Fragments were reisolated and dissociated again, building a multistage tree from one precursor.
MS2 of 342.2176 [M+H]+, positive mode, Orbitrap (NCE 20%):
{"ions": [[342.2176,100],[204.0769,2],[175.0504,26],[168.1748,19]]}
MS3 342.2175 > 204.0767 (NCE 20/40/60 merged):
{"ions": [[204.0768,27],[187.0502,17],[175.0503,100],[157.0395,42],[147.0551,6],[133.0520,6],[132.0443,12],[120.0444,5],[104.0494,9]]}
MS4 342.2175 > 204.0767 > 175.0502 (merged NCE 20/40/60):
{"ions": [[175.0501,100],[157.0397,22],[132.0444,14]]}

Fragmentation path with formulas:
C20H28N3O2+ -(C10H18)-> C10H10N3O2+ -(CH3N)-> C9H7N2O2+
Q: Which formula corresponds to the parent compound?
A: C20H27N3O2
Q: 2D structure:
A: O=C1NCc2c(NC(=O)N3CCCC4(CCCCC4)CC3)cccc21
